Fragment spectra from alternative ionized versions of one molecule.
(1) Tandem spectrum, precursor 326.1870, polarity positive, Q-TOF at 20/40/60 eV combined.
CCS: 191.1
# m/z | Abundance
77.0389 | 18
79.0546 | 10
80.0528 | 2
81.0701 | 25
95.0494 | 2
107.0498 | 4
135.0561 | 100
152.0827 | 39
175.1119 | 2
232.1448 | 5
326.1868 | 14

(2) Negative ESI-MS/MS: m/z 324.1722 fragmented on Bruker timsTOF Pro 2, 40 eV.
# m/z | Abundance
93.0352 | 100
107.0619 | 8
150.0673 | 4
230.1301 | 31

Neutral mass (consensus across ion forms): 325.1797 from 326.1870 as [M+H]+; 325.1795 from 324.1722 as [M-H]-
formula	C19H23N3O2
fragments	from the [M+H]+ precursor, 152.0827 C7H10N3O+; 135.0561 C7H7N2O+; 81.0701 C6H9+; 79.0546 C6H7+; 77.0389 C6H5+
smiles	O=C(NC1CCC(Oc2ccccc2)CC1)c1cc(C2CC2)[nH]n1
name	5-cyclopropyl-N-[(1r,4r)-4-phenoxycyclohexyl]-1H-pyrazole-3-carboxamide
